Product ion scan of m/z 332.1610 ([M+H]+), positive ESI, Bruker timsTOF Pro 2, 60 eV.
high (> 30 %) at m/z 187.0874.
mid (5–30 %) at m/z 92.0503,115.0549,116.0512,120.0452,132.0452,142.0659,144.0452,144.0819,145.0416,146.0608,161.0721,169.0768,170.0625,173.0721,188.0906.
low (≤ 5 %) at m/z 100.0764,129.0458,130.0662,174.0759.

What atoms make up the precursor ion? C17H22N3O4+
Give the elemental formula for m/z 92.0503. C6H6N+
Deduce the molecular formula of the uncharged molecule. C17H21N3O4
Which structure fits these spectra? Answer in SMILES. CC(CCC(=O)O)NC(=O)CCCc1nc2ccccc2c(=O)[nH]1
